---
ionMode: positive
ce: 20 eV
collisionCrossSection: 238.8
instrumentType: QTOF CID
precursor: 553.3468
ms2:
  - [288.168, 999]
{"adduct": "[2M+Na]+", "formula": "C14H23N3O2", "fragments": "288.168 C14H23N3NaO2+", "rdbe": "5"}
